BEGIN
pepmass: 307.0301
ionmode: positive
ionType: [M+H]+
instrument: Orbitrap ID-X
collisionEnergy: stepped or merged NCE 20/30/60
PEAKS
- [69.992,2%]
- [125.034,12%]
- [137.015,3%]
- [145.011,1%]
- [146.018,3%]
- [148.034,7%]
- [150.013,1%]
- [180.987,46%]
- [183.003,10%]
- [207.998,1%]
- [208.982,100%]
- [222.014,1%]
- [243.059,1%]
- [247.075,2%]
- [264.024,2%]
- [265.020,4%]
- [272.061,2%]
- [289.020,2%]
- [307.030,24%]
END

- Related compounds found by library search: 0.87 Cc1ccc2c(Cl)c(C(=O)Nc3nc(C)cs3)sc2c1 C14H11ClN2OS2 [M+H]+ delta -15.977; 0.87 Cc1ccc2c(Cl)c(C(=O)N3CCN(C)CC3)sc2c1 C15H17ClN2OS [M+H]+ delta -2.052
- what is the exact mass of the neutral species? 306.0230
- Which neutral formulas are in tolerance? C14H11ClN2O2S (-0.5 ppm), C14H8ClF5 (-2.1 ppm), C8H12F2O8S (+2.4 ppm), C10H9F2N2O5P (+3.6 ppm); 40 CHNOPSFCl formulas within 5 ppm
- Deduce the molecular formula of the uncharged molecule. C14H11ClN2O2S
- Product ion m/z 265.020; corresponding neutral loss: C2H2O
- Molecular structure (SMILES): Cc1ccc2c(Cl)c(C(=O)Nc3cc(C)on3)sc2c1
